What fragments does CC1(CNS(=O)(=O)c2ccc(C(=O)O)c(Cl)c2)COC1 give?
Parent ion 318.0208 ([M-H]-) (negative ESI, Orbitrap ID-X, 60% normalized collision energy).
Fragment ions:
238.0536/0.69 (C11H12NO3S-)
138.9853/0.89 (C6H3O2S-)
130.0654/0.18
129.0577/0.30
94.9955/0.50
75.0235/1.00 (C6H3-)
64.9697/0.61 (HO2S-)
63.9619/0.70 (O2S-)
